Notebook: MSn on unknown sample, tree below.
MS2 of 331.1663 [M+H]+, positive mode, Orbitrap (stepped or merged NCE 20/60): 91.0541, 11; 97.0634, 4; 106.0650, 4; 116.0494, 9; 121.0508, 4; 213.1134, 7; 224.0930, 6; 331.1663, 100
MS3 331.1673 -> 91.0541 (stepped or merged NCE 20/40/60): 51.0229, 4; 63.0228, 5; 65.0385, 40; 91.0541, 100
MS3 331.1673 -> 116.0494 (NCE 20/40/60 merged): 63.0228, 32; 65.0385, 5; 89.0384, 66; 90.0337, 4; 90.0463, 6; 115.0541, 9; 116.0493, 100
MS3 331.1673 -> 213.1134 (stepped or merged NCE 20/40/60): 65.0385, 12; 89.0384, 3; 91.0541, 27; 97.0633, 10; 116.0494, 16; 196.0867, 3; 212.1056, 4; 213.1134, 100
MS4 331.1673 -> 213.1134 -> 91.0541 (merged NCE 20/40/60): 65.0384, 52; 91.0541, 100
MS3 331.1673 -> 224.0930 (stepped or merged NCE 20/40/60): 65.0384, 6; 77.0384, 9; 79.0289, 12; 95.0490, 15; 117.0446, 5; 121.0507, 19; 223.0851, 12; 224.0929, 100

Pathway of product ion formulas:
C19H19N6+ -(C12H12N6)-> C7H7+
C19H19N6+ -(C7H9N)-> C12H10N5+
- Predicted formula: C19H18N6
- Which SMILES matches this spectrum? Cc1ccccc1Nc1nc(Nc2ccccc2)nc2c1cnn2C
